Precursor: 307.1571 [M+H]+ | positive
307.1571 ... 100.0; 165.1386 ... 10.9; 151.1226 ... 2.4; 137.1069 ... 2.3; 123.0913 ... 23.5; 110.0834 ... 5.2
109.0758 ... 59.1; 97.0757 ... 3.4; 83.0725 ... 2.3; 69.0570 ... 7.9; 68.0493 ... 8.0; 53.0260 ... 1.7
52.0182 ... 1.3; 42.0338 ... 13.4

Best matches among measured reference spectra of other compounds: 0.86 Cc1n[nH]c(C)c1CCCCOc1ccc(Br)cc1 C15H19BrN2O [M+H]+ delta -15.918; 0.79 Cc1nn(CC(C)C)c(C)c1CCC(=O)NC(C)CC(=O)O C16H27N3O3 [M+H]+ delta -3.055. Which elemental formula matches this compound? C17H23ClN2O. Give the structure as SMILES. [nH]1nc(C)c(CCCCCOc2ccc(C)cc2Cl)c1C. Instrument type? Orbitrap ID-X, MSn scans merged into one pseudo-MS2. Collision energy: NCE 15/20/40/45/60 merged.
